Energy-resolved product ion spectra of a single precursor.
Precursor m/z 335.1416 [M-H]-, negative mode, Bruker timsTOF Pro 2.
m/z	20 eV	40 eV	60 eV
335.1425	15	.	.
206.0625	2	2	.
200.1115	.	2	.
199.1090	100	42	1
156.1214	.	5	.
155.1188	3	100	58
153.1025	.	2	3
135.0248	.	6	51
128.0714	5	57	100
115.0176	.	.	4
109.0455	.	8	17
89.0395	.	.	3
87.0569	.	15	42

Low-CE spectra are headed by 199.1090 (C9H15N2O3-); high-CE spectra are headed by 128.0714 (C6H10NO2-).
FORMULA: C17H21FN2O4
SMILES: CN(CC(=O)N1CCCC(C(=O)O)C1)C(=O)Cc1cccc(F)c1
